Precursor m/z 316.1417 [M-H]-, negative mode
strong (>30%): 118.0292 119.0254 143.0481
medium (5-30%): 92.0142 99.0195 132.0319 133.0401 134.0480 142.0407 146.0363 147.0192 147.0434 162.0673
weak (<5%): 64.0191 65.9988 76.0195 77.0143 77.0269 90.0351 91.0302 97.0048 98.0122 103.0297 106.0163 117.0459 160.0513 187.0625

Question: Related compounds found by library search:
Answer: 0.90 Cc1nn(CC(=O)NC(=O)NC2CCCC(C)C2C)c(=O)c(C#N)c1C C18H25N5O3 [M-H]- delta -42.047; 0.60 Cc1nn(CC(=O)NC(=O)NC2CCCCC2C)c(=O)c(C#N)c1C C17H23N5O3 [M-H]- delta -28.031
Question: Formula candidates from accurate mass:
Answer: C15H19N5O3 (+0.6 ppm), C13H21F2N5S (+1.3 ppm), C8H25ClN7O2P (-1.9 ppm), C12H20FN5O4 (-3.0 ppm), C12H26ClF2N3S (-4.5 ppm); 31 CHNOPSFCl formulas within 10 ppm
Question: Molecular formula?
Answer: C15H19N5O3
Question: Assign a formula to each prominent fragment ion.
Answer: 162.0673 C8H8N3O-, 146.0363 C7H4N3O-, 142.0407 C8H4N3-, 133.0401 C7H5N2O-, 119.0254 C6H3N2O-, 118.0292 C7H4NO-, 99.0195 C3H3N2O2-, 91.0302 C5H3N2-
Question: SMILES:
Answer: Cc1nn(CC(=O)NC(=O)NC2CCCC2)c(=O)c(C#N)c1C
Question: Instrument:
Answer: Bruker timsTOF Pro 2
Question: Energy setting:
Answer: 60 eV
Question: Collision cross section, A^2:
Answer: 183.0
